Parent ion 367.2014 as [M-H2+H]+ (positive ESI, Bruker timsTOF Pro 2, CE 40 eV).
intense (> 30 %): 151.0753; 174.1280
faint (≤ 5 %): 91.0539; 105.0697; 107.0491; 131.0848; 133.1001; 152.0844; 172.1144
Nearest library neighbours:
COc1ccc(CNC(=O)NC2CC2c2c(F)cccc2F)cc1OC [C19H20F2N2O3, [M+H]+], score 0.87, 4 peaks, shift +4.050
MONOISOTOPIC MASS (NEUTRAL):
368.2100
Which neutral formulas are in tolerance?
C22H28N2O3 (-0.6 ppm), C19H32ClF3O (+1.1 ppm), C14H30ClFN6O2 (-1.4 ppm), C19H29FN2O4 (-3.7 ppm), C10H25F5N8O (+7.1 ppm); 47 CHNOPSFCl formulas within 10 ppm
What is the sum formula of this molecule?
C22H28N2O3
What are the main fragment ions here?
174.1280 C12H16N+; 151.0753 C9H11O2+; 131.0848 C10H11+; 91.0539 C7H7+
The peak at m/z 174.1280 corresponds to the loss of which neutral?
C10H11NO3
What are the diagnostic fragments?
91.0539 = benzyl/tropylium
Inferred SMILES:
COc1ccc(CNC(=O)C(C)N2CCc3cc(C)ccc3C2)cc1OC
Title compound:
N-[(3,4-dimethoxyphenyl)methyl]-2-(6-methyl-1,2,3,4-tetrahydroisoquinolin-2-yl)propanamide
